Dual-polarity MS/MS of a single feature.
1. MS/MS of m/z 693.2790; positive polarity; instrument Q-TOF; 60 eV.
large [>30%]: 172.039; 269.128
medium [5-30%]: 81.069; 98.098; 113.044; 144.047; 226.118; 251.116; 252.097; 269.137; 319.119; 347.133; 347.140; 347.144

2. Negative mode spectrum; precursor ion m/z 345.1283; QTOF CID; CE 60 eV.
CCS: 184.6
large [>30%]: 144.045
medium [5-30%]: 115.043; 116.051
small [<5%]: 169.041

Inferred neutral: 346.1359 from 693.2790 as [2M+H]+, 346.1356 from 345.1283 as [M-H]-
- What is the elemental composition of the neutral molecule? C18H22N2O3S
- Determine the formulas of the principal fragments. from the [2M+H]+ precursor, 172.039 C10H6NO2+; 144.047 C6H10NOS+; 81.069 C6H9+
- Structure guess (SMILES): CCS(=O)C1CCCCC1NC(=O)c1cc2ccccc2c(=O)[nH]1
